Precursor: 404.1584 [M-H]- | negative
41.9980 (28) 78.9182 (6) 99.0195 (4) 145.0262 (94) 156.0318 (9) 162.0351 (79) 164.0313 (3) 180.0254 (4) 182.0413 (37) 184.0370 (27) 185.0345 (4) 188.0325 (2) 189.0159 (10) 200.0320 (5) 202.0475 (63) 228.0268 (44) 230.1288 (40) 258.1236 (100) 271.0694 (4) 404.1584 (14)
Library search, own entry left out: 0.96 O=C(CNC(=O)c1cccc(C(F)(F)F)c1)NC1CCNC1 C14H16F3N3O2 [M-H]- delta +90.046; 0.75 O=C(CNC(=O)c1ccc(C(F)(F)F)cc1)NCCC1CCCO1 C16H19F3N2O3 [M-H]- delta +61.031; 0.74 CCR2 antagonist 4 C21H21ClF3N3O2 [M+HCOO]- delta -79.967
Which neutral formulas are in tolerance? C11H29ClN7O5P (+0.1 ppm), C15H32FNO6S2 (+0.4 ppm), C21H22F3N3O2 (-1.8 ppm); 62 CHNOPSFCl formulas within 5 ppm
Molecular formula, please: C21H22F3N3O2
Major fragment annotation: 258.1236 C14H16N3O2-; 230.1288 C13H16N3O-; 184.0370 C9H5F3N-; 145.0262 C7H4F3-; 41.9980 CNO-
Tentative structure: O=C(CNC(=O)c1cccc(C(F)(F)F)c1)NC1CCN(Cc2ccccc2)C1
Instrument: Orbitrap ID-X
CE: NCE 45%
